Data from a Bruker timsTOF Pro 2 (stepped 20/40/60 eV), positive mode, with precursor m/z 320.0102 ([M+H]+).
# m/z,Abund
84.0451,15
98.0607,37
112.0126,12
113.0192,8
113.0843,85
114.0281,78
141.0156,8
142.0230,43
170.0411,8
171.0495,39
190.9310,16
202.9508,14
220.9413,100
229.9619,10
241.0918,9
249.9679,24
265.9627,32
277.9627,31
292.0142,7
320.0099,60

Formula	C12H12BrF2NO2
Smiles	O=C(COc1c(F)cc(F)cc1Br)NCC1CC1
